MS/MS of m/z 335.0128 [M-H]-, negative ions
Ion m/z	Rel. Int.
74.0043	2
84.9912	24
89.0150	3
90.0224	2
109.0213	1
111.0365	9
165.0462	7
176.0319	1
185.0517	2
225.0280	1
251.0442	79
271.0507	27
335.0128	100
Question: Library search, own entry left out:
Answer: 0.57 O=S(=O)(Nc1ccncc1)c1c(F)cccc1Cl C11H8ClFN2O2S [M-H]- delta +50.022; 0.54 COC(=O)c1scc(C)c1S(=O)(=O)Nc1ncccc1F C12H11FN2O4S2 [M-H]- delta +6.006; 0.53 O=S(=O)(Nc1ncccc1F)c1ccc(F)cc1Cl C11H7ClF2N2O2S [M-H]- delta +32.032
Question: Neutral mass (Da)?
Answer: 336.0192
Question: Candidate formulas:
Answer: C12H8F4N2O3S (+2.7 ppm), C10H10F5O5P (+4.4 ppm), C9H7ClF2N6O4 (+4.6 ppm); 121 CHNOPSFCl formulas within 10 ppm
Question: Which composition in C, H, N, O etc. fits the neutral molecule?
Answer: C12H8F4N2O3S
Question: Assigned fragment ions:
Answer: 111.0365 C5H4FN2-; 84.9912 CF3O-
Question: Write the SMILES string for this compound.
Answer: c1(S(=O)(=O)Nc2ncccc2F)cccc(OC(F)(F)F)c1
Question: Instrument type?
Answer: Bruker timsTOF Pro 2
Question: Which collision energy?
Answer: 20/40/60 eV combined
Question: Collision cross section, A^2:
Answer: 163.1
